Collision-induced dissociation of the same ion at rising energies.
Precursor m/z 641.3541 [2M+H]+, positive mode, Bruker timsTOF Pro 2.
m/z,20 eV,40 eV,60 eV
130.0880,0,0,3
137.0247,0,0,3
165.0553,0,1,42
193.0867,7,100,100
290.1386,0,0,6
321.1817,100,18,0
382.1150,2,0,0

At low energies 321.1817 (C17H25N2O4+) dominates the spectrum; 193.0867 (C11H13O3+) does so at high energies.
Fragments: 321.1817 C17H25N2O4+, 193.0867 C11H13O3+, 165.0553 C9H9O3+
Formula: C17H24N2O4
Smiles: CCOc1ccc(C(=O)NC2CCC(=O)N(C)C2)cc1OCC
